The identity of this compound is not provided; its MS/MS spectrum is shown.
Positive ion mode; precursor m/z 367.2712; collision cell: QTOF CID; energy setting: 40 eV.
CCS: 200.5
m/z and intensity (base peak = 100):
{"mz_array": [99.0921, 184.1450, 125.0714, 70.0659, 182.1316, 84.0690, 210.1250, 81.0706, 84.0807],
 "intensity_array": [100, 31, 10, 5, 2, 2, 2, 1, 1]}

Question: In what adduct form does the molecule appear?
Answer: [M+H]+
Question: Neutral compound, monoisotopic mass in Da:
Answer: 366.2631
Question: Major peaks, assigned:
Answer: 184.1450 C9H18N3O+, 125.0714 C6H9N2O+, 99.0921 C5H11N2+, 70.0659 C4H8N+
Question: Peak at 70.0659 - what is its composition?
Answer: C4H8N+
Question: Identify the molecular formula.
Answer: C19H34N4O3
Question: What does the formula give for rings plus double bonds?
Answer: 5
Question: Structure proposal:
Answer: CC(C)CC1OCCCC1NC(=O)N1CCN(CC(=O)NC2CC2)CC1
